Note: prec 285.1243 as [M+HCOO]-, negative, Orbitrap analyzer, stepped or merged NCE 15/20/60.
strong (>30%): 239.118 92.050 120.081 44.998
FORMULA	C15H16N2O
FRAGMENTS	239.118 C15H15N2O-; 120.081 C8H10N-; 92.050 C6H6N-
NEUTRAL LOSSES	CH2O2 (formic acid from the adduct) to 239.118
CLASS	Benzene and substituted derivatives / N-phenylureas
SMILES	C(C)c1ccc(NC(=O)Nc2ccccc2)cc1
NAME	INH14
